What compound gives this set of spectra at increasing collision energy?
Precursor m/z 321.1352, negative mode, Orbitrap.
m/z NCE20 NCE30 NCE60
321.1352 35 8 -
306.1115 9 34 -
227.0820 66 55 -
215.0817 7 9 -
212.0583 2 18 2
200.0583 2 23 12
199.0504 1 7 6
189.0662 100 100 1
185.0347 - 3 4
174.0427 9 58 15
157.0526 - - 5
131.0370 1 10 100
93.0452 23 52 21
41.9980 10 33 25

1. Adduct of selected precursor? [M-H]-
2. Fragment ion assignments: 306.1115 C17H14N4O2-, 227.0820 C13H11N2O2-, 212.0583 C12H8N2O2-, 200.0583 C11H8N2O2-, 189.0662 C10H9N2O2-, 174.0427 C9H6N2O2-, 93.0452 C5H5N2-, 41.9980 CNO-
3. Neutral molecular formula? C18H18N4O2
4. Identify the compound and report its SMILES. COc1ccc2cc(C(=O)NC3CN(c4ccccn4)C3)[nH]c2c1
